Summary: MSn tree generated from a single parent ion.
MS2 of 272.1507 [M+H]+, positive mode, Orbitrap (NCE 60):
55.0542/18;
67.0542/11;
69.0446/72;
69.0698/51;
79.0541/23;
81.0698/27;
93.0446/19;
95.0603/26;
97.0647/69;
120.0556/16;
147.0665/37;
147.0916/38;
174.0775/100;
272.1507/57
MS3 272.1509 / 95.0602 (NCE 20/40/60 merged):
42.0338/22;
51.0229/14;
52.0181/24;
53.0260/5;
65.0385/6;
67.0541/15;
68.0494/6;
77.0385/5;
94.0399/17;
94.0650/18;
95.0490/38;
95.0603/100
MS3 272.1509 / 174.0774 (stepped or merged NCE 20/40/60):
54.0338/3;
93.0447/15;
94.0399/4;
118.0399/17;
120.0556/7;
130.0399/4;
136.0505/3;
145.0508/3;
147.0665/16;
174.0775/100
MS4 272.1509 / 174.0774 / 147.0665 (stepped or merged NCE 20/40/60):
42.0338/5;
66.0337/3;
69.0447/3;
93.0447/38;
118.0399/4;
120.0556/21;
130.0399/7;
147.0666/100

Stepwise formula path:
C14H18N5O+, minus C6H10O gives C8H8N5+, minus CHN gives C7H7N4+
Molecular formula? C14H17N5O. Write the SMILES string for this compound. c1cn(-c2cc(N3CCC4(CCOC4)C3)ncn2)cn1.
